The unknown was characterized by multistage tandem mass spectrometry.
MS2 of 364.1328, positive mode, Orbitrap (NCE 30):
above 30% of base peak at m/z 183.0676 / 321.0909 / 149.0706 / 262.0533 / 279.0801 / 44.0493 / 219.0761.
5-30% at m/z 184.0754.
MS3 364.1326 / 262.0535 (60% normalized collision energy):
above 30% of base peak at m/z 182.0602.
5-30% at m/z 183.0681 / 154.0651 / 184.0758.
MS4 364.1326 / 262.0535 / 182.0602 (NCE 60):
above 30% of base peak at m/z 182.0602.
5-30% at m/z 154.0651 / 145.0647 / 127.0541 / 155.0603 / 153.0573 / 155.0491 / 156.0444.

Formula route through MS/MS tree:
C17H22N3O4S+, minus C4H10N2O gives C13H12NO3S+, minus CH4O2S gives C12H8NO+
How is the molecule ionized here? [M+H]+
Based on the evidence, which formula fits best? C17H21N3O4S
Give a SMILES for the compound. C(C)(N)CC(=O)NCc1cccnc1Oc1cccc(S(C)(=O)=O)c1
